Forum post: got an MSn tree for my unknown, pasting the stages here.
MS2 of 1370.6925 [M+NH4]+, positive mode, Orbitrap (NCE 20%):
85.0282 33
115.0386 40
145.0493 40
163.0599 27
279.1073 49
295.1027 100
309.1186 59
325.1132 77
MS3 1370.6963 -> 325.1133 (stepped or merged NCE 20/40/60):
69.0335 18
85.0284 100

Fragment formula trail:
C64H108NO30+ -(C52H87NO20)-> C12H21O10+
Give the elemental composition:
C64H104O30
Inferred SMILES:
CC1OC(OC2CCC3(C)C(CCC4(C)C3CC=C3C5CC(C)(C)CCC5(C(=O)OC5OC(CO)C(OC6OCC(OC7OCC(O)C(O)C7O)C(O)C6O)C(O)C5O)CCC34C)C2(C)C)C(O)C(O)C1OC1OC(CO)C(O)C(OC2OC(CO)C(O)C(O)C2O)C1O
